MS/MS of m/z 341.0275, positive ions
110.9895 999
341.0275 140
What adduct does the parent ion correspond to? [M+H]+. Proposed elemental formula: C15H14Cl2N2OS. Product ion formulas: 110.9895 C5H3OS+. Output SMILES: O=C(c1cccs1)N1CCN(c2ccc(Cl)c(Cl)c2)CC1. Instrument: Orbitrap ID-X. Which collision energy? merged NCE 20/30/60.
